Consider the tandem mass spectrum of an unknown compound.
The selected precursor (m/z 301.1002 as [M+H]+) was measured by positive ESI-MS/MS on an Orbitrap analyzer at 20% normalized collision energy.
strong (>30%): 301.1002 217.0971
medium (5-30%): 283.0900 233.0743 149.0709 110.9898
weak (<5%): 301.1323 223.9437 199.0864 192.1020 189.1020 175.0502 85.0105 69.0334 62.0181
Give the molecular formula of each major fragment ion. 283.0900 C16H15N2OS+; 233.0743 C12H13N2OS+; 217.0971 C12H13N2O2+; 189.1020 C11H13N2O+; 175.0502 C9H7N2O2+; 149.0709 C8H9N2O+; 110.9898 C5H3OS+; 85.0105 C4H5S+. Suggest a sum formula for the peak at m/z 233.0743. C12H13N2OS+. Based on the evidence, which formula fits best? C16H16N2O2S. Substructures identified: amide, benzene ring, thiophene. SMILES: s1cccc1C(=O)Nc1cccc(NC(=O)C2CC2)c1C. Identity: N-{3-[(cyclopropylcarbonyl)amino]-2-methylphenyl}thiophene-2-carboxamide.
